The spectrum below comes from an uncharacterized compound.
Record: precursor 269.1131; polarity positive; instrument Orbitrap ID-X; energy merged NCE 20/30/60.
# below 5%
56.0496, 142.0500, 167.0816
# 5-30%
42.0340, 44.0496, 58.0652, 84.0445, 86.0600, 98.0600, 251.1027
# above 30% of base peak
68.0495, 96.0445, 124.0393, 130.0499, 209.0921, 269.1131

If [M+H]+ is correct, the neutral compound is 269.1131 - 1.0073 = 268.1058 Da.
Within 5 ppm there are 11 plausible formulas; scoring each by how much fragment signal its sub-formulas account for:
C12H16N2O5 -0.4 ppm, 100%
C10H18F2N2O2S +0.4 ppm, 77%
C7H17ClN6O3 +2.8 ppm, 58%
C9H17FN2O6 -4.6 ppm, 42%
C13H17FN2OS +4.7 ppm, 48%
Top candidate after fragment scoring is C12H16N2O5 at -0.4 ppm with RDBE 6.
Fragment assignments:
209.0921 C10H13N2O3+, loss of acetic acid (C2H4O2)
130.0499 C5H8NO3+, loss of C7H9NO2
124.0393 C6H6NO2+, loss of C6H11NO3
96.0445 C5H6NO+, loss of C7H11NO4
68.0495 C4H6N+, loss of C8H11NO5
The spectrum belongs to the C12H16N2O5 compound Cc1nc(C)c(C(=O)N2CCOCC2CC(=O)O)o1.
